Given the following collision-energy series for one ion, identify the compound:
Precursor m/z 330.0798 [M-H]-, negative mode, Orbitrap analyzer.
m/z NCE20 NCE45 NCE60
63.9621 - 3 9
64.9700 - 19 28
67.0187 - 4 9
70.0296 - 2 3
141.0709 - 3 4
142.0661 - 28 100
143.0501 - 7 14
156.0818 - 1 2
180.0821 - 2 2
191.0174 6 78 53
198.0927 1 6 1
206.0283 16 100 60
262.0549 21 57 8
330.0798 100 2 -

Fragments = 262.0549 C13H12NO3S-; 206.0283 C10H8NO2S-; 191.0174 C10H7O2S-; 64.9700 HO2S-
Formula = C17H17NO4S
Smiles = CC(O)(CNS(=O)(=O)c1cccc2ccccc12)c1ccco1
